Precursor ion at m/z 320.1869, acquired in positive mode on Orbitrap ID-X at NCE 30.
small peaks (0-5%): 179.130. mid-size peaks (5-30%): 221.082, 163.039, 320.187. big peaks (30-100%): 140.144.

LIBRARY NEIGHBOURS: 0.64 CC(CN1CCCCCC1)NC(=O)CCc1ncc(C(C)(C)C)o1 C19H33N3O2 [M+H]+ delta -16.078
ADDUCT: [M+H]+
FORMULA: C18H25NO4
PRECURSOR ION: C18H26NO4+
FRAGMENTS: 221.082 C12H13O4+, 163.039 C9H7O3+, 140.144 C9H18N+
SMILES: CC1CCN(CC(C)OC(=O)c2ccc3c(c2)OCCO3)CC1
